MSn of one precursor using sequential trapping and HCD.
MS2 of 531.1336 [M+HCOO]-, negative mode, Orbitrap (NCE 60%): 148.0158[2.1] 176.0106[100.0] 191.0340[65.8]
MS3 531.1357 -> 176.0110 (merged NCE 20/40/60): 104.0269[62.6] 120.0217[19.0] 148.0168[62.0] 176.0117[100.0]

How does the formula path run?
C22H27O15- -(C13H23O11)-> C9H4O4-
formula: C21H26O13
np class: Shikimates and Phenylpropanoids > Coumarins
smiles: COc1cc2ccc(=O)oc2cc1OC1OC(COC2OCC(O)C(O)C2O)C(O)C(O)C1O
name: Fabiatrin
